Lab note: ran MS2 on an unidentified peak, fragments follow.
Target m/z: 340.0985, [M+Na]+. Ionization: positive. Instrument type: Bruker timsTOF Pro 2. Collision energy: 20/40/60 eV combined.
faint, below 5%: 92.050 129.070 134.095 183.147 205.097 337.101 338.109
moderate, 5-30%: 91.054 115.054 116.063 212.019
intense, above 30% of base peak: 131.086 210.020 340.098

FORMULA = C17H19NO3S
SMILES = COc1ccc(S(=O)(=O)NC2CCc3cc(C)ccc32)cc1
NAME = 4-methoxy-N-(5-methyl-2,3-dihydro-1H-inden-1-yl)benzene-1-sulfonamide
